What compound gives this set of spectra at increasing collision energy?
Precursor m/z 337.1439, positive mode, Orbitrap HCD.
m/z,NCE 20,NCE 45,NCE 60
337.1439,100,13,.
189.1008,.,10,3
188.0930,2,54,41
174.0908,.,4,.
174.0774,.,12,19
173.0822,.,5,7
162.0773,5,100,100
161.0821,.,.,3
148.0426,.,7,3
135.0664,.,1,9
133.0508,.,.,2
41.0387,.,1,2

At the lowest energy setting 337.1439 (C14H21N6O2S+) is the base peak; at the highest, 162.0773 (C7H8N5+) is.
ADDUCT: [M+H]+
FRAGMENTS: 189.1008 C9H11N5+; 188.0930 C9H10N5+; 174.0774 C8H8N5+; 162.0773 C7H8N5+
FORMULA: C14H20N6O2S
NAME: N-methyl-N-{[1-(7-methyl-7H-purin-6-yl)azetidin-3-yl]methyl}cyclopropanesulfonamide
SMILES: CN(CC1CN(c2ncnc3ncn(C)c23)C1)S(=O)(=O)C1CC1
